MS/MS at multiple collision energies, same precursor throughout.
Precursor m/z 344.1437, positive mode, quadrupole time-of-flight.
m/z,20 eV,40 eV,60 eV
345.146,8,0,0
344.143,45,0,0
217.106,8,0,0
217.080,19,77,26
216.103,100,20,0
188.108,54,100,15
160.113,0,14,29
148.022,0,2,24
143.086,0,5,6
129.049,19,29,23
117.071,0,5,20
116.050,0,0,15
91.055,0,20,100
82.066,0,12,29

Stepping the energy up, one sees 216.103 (C13H14NO2+) lose its lead to 91.055 (C7H7+).
1. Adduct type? [M+H]+
2. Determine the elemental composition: C18H21N3O2S
3. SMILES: CCc1ncsc1NC(=O)C(c1ccccc1)N1CCCCC1=O
4. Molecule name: N-(4-ethyl-1,3-thiazol-5-yl)-2-(2-oxopiperidin-1-yl)-2-phenylacetamide
